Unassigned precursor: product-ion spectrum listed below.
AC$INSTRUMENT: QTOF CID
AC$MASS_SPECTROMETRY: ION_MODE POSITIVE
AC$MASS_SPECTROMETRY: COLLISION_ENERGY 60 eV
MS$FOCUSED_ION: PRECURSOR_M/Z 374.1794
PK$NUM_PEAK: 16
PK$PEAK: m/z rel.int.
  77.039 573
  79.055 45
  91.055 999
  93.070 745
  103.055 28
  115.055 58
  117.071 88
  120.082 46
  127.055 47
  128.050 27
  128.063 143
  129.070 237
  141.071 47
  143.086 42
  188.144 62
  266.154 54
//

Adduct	[M+H]+
Neutral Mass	373.1712
Fragments	188.144 C13H18N+; 129.070 C10H9+; 128.063 C10H8+; 117.071 C9H9+; 115.055 C9H7+; 93.070 C7H9+; 91.055 C7H7+; 77.039 C6H5+
Formula	C21H27NO3S
Rdbe	9
Smiles	O=C(C1CC12CCS(=O)(=O)CC2)N1CC(c2ccccc2)C2(CCC2)C1
